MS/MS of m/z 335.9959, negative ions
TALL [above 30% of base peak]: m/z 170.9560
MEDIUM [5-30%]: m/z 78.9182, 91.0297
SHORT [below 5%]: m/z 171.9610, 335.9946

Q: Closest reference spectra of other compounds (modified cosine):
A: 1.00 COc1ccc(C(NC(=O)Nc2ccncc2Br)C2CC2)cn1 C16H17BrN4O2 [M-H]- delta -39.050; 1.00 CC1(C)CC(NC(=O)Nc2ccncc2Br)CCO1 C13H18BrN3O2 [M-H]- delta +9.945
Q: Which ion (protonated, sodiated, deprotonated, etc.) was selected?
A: [M-H]-
Q: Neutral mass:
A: 337.0038
Q: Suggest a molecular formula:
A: C11H11BrF3N3O
Q: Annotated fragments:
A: 170.9560 C5H4BrN2-; 91.0297 C5H3N2-; 78.9182 Br-
Q: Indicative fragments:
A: 78.9182 = bromide
Q: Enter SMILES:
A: O=C(Nc1ccncc1Br)NC1(C(F)(F)F)CCC1
Q: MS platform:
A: Bruker timsTOF Pro 2
Q: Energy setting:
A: stepped 20/40/60 eV
Q: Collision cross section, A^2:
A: 181.1
